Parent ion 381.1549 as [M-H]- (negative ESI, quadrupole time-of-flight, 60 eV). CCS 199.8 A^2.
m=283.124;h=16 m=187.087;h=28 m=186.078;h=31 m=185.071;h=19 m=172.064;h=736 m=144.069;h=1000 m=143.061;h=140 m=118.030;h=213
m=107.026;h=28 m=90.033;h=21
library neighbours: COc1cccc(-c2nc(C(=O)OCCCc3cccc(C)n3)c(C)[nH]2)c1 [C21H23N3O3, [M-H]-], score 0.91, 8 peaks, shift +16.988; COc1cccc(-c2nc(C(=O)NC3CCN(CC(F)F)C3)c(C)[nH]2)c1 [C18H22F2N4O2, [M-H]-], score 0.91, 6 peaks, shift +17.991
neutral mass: 382.1617
candidate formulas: C13H24F6N4S (-1.1 ppm), C18H21F3N4O2 (+1.3 ppm), C10H25F3N6O4S (+3.1 ppm), C17H25F3O6 (+4.8 ppm); 93 CHNOPSFCl formulas within 10 ppm
formula: C18H21F3N4O2
fragments: 172.064 C10H8N2O-, 144.069 C9H8N2-, 143.061 C9H7N2-
smiles: N(C(=O)c1nc(-c2cccc(OC)c2)[nH]c1C)C1CCN(CC(F)(F)F)C1
